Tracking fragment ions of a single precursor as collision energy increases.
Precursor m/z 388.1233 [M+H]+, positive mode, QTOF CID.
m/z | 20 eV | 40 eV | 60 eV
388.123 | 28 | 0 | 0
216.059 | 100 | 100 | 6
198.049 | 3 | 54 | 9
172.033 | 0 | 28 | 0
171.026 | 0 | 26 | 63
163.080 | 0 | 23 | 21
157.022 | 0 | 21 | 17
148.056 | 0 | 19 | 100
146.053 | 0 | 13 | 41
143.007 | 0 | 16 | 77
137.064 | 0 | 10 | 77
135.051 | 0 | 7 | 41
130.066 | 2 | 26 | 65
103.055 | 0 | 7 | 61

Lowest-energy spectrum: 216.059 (C10H12ClFNO+) on top. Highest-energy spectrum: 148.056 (C9H7FN+) on top.
Anyone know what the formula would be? C20H19ClFN3O2
So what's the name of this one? 2-(3-chloro-4-fluorophenyl)-N-[1-(3-cyanophenyl)ethyl]morpholine-4-carboxamide
Which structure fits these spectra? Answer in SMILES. C(C)(NC(=O)N1CCOC(c2ccc(F)c(Cl)c2)C1)c1cccc(C#N)c1
